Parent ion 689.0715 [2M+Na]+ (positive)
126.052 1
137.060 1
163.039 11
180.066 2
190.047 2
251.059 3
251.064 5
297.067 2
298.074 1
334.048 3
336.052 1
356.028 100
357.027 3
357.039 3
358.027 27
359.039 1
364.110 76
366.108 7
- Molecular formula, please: C16H12ClNO5
- Fragment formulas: 163.039 C9H7O3+
- RDBE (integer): 11
- Structure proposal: O=C(Nc1cc2c(cc1Cl)OCO2)c1cccc2c1OCCO2
- Instrument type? Bruker timsTOF Pro 2
- Which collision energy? 60 eV
- Collision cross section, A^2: 249.7
